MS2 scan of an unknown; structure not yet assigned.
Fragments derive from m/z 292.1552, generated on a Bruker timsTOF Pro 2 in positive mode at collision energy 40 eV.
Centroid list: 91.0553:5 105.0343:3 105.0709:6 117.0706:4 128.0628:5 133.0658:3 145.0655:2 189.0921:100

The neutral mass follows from [M+H]+ as 292.1552 - 1.0073 = 291.1479 Da.
Considering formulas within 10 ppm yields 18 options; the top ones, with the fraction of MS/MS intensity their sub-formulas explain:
C16H21NO4 +3.0 ppm, 100%
C10H22N5O3P +6.5 ppm, 91%
C9H18FN7O3 +8.3 ppm, 92%
Looks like C16H21NO4 is the answer: fragments fit, +3.0 ppm, RDBE 7.
Fragment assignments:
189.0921 C12H13O2+, loss of C4H9NO2
128.0628 C10H8+, loss of C6H14NO4
117.0706 C9H9+, loss of C7H13NO4
105.0709 C8H9+, loss of C8H13NO4
91.0553 C7H7+, loss of C9H15NO4; benzyl/tropylium
Observed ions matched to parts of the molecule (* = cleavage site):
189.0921 *C(=O)c1ccc(C2CCOCC2)cc1
The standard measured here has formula C16H21NO4 and structure CC(CC(=O)O)NC(=O)c1ccc(C2CCOCC2)cc1.
